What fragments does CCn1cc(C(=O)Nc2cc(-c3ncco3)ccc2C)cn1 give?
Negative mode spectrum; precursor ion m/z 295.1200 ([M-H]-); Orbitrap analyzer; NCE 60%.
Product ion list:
masses = [199.051,173.071,171.056,158.048,157.054,157.040,146.060,145.077,131.061,95.061,68.014,67.030,65.998,65.014,52.019,50.003,41.998,40.019]
heights = [3,47,5,5,3,8,3,5,32,50,100,99,3,6,4,9,5,3]
ann = ["C11H7N2O2-","C10H9N2O-","C10H7N2O-","C9H6N2O-","","C9H5N2O-","C9H8NO-","C9H9N2-","C8H7N2-","C5H7N2-","C3H2NO-","C3H3N2-","C3NO-","C3HN2-","C3H2N-","C3N-","CNO-","C2H2N-"]
